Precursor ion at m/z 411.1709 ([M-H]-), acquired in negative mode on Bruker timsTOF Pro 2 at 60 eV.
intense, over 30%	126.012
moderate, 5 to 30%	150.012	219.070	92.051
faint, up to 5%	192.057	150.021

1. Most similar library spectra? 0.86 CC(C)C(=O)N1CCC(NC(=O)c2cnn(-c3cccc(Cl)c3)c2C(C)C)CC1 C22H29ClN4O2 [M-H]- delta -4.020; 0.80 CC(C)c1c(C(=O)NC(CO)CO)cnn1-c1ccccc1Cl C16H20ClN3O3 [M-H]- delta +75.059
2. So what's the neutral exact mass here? 412.1778
3. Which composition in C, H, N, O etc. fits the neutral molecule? C21H25ClN6O
4. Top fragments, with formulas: 219.070 C12H12ClN2-; 92.051 C6H6N-
5. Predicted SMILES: CC(C)c1c(C(=O)NCc2nnc(C3CCC3)n2C)cnn1-c1ccc(Cl)cc1
